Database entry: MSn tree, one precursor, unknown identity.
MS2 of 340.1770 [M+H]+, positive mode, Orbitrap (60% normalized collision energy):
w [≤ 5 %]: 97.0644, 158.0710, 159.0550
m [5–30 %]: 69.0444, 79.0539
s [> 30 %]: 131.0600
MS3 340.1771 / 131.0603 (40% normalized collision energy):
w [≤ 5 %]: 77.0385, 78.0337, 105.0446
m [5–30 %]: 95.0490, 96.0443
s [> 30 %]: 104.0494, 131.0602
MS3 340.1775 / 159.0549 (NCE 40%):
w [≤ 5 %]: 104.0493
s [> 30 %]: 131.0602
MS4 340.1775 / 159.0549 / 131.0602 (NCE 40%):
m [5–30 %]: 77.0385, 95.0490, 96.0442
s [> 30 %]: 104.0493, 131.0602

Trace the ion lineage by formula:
C18H22N5O2+, minus C10H15N3O2 gives C8H7N2+
C18H22N5O2+, minus C9H15N3O gives C9H7N2O+, minus CO gives C8H7N2+
{"formula": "C18H21N5O2", "smiles": "O=C(Cc1c[nH]c2cccnc12)NC1CC(Cn2cccn2)CC1O"}
